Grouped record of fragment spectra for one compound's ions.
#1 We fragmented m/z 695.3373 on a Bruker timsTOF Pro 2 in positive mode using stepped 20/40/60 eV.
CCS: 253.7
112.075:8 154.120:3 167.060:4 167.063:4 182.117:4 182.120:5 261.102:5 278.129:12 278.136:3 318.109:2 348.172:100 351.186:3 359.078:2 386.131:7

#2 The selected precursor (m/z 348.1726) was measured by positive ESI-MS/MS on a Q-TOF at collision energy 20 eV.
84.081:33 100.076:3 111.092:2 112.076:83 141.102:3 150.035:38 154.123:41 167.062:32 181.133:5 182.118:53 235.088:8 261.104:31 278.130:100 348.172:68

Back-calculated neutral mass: 347.1650 from 695.3373 as [2M+H]+, 347.1653 from 348.1726 as [M+H]+.
{"formula": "C18H22FN3O3", "fragments": "from the [2M+H]+ precursor, 348.172 C18H23FN3O3+, 167.060 C11H7N2+, 112.075 C6H10NO+", "smiles": "CCCC(=O)N1CCCC(c2nc(COc3cccc(F)c3)no2)C1"}
